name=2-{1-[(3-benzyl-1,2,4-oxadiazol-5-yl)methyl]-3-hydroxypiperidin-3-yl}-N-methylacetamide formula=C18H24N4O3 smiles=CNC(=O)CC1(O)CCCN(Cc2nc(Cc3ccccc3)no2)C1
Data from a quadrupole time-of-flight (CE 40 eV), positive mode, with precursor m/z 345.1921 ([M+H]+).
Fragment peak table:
over 30% at m/z 96.0810 112.0761 124.0763 136.0763 167.1186 185.1292.
5 to 30% at m/z 81.0699 82.0651 91.0546 108.0810 110.0969 126.0918 138.0922 142.0870 154.0875 155.1185.
up to 5% at m/z 69.0337 94.0653 150.0918.
Ion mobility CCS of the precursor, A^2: 179.1
